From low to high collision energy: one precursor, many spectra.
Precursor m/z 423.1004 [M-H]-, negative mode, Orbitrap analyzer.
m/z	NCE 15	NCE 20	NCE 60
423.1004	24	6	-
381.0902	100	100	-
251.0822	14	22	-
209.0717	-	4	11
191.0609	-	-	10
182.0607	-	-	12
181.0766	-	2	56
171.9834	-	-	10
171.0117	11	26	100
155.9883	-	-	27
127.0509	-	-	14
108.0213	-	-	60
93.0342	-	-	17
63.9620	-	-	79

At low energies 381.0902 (C20H17N2O4S-) dominates the spectrum; 171.0117 (C7H7O3S-) does so at high energies.
{"fragments": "381.0902 C20H17N2O4S-; 251.0822 C15H11N2O2-; 209.0717 C13H9N2O-; 181.0766 C12H9N2-; 171.0117 C7H7O3S-; 155.9883 C6H4O3S-; 93.0342 C6H5O-; 63.9620 O2S-", "formula": "C22H20N2O5S", "smiles": "COc1ccc(S(=O)(=O)N(C(C)=O)c2ccccc2C=Cc2cc[n+]([O-])cc2)cc1"}
